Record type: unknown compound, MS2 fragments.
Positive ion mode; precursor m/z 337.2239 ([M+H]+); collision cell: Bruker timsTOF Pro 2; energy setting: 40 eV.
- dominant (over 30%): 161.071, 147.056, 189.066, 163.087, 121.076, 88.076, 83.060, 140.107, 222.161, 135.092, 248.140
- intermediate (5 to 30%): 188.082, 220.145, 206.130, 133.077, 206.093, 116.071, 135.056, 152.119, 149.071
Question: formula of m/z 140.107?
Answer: C8H14NO+
Question: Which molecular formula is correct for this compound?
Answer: C17H28N4O3
Question: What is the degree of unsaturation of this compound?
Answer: 6
Question: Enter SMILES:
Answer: Cn1cncc1C1C(C(=O)N(CC)CCO)CCC(=O)N1CCC
